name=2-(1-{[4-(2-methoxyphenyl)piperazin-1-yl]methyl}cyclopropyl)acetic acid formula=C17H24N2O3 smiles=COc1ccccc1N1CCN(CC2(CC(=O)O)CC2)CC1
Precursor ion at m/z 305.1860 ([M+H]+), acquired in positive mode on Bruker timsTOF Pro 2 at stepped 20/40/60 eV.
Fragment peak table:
71.0497 7 C4H7O+
118.0654 3 C8H8N+
120.0449 10 C7H6NO+
121.0536 5 C7H7NO+
134.0605 5 C8H8NO+
135.0682 4 C8H9NO+
136.0757 2 C8H10NO+
138.0918 2 C8H12NO+
150.0917 21 C9H12NO+
190.1104 6 C11H14N2O+
193.1340 21 C11H17N2O+
287.1758 4 C17H23N2O2+
305.1867 100 C17H25N2O3+
CCS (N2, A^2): 174.3
